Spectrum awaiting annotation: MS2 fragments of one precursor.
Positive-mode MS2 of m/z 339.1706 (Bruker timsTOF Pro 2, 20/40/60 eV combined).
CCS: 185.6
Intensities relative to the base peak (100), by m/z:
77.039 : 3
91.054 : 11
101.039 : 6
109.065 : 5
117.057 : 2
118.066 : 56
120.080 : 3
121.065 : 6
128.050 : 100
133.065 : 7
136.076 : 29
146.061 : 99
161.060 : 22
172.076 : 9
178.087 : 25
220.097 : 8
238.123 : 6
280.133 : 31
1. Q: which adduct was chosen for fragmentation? [M+H]+
2. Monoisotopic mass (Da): 338.1630
3. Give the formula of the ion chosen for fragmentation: C20H23N2O3+
4. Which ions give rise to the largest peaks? 146.061 C9H8NO+, 128.050 C9H6N+, 118.066 C8H8N+
5. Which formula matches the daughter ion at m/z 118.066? C8H8N+
6. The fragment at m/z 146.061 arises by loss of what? C11H15NO2
7. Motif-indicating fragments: 91.054 = benzyl/tropylium
8. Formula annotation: C20H22N2O3
9. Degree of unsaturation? 11
10. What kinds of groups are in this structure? amide; methoxy; benzene ring
11. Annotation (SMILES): c1cccc2c1CCN2C(=O)CC(NC(C)=O)c1ccc(OC)cc1
